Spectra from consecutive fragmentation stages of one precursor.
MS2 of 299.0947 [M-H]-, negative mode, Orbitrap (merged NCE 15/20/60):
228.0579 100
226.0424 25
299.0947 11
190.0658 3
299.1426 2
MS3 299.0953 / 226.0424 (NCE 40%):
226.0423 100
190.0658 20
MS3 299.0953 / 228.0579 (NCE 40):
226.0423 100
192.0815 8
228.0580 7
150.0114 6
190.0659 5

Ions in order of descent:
C17H16ClN2O-, minus C3H7NO gives C14H9ClN-
C17H16ClN2O-, minus C3H5NO gives C14H11ClN-
FORMULA	C17H17ClN2O
CLASS	Organoheterocyclic compounds > Benzoxazines
SMILES	CCN=C1Nc2ccc(Cl)cc2C(C)(c2ccccc2)O1
